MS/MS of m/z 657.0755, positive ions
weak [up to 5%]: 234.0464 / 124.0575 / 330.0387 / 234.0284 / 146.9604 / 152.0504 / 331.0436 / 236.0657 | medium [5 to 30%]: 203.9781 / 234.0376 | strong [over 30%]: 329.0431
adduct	[2M+H]+
formula	C13H13FN2O3S2
precursor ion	C26H27F2N4O6S4+
smiles	CNS(=O)(=O)c1csc(C(=O)Nc2ccc(F)c(C)c2)c1
instrument	Bruker timsTOF Pro 2
collision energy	stepped 20/40/60 eV
ccs	234.9
